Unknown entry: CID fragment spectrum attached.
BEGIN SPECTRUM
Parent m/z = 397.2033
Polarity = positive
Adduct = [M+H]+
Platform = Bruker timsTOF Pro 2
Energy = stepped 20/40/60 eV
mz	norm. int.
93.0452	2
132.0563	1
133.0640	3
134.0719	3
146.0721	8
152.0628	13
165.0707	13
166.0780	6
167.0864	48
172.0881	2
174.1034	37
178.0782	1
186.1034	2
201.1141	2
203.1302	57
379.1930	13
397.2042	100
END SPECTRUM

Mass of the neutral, [M+H]+ basis: 397.2033 - 1.0073 = 396.1960 Da
Against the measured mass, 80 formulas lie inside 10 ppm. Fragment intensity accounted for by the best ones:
C22H25FN4O2 -0.3 ppm, 94%
C15H25FN10S -2.1 ppm, 94%
C25H24N4O +2.6 ppm, 97%
C15H22F2N10O +3.6 ppm, 100%
C17H28N6O3S +4.2 ppm, 94%
Rather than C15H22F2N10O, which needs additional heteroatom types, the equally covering C25H24N4O is selected (+2.6 ppm, RDBE 16).
Identify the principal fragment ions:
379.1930 C25H23N4+, loss of water (H2O)
203.1302 C11H15N4+, loss of C14H10O
174.1034 C10H12N3+, loss of C15H13NO
167.0864 C13H11+, loss of C12H14N4O
166.0780 C13H10+, loss of C12H15N4O
165.0707 C13H9+, loss of C12H16N4O
146.0721 C8H8N3+, loss of C17H17NO
We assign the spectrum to 2,2-diphenyl-1-(3-{[1,2,4]triazolo[4,3-a]pyridin-3-yl}piperidin-1-yl)ethan-1-one, formula C25H24N4O, SMILES O=C(C(c1ccccc1)c1ccccc1)N1CCCC(c2nnc3ccccn23)C1.
Note: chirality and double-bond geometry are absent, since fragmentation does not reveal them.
